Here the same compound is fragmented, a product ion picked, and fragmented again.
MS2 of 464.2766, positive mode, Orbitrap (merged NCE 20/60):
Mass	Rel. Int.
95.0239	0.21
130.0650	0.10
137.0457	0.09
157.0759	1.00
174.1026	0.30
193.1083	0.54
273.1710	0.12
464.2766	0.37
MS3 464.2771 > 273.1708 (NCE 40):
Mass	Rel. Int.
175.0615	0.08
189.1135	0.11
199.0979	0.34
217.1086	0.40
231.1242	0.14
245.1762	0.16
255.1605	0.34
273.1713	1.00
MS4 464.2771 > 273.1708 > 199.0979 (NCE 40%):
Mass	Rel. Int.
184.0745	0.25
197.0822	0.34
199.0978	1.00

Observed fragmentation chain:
C25H34N7O2+ -(C10H13N3O)-> C15H21N4O+ -(C4H10O)-> C11H11N4+
Adduct: [M+H]+
Formula: C25H33N7O2
Smiles: CCCCNc1ncc(C(=O)NCc2ccc(-n3ccnc3)cc2)c(NC2CCC(O)CC2)n1
